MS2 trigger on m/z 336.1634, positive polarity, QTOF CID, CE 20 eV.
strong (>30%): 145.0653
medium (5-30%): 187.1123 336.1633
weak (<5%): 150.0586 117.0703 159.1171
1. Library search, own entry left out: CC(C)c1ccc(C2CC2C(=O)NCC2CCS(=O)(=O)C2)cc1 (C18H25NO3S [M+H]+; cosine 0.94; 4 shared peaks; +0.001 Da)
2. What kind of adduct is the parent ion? [M+H]+
3. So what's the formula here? C18H25NO3S
4. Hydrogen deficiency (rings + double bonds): 7
5. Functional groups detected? amide, sulfone, benzene ring
6. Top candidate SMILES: CC(C)c1ccc(C2CC2C(=O)N2CCCS(=O)(=O)CC2)cc1
